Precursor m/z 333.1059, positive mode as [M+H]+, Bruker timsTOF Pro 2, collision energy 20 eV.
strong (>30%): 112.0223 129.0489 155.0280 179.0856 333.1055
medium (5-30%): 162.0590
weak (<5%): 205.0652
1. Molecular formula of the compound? C12H20N4O3S2
2. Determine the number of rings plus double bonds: 5
3. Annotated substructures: sulfonamide; urea; piperidine; thiazole
4. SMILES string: Cc1csc(CNC(=O)NC2CCCN(S(C)(=O)=O)C2)n1
